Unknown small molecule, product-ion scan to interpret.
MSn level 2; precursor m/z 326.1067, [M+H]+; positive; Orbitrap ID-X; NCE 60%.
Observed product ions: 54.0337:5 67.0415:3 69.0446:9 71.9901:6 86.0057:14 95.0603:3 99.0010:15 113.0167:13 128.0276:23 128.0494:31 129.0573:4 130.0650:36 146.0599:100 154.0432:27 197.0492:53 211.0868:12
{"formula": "C16H15N5OS", "groups": "amide; aniline nitrogen; benzene ring; pyridine", "smiles": "Cc1nnc(N2CC(NC(=O)c3ccc4ccccc4n3)C2)s1"}
